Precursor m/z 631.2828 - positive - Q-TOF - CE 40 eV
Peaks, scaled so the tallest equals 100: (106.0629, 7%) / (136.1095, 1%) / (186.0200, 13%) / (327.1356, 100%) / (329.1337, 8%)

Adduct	[2M+Na]+
Formula	C13H24N2O4S
Smiles	CN(C1CCCCC1)S(=O)(=O)N(CC(=O)O)CC1CC1
Name	2-{[cyclohexyl(methyl)sulfamoyl](cyclopropylmethyl)amino}acetic acid
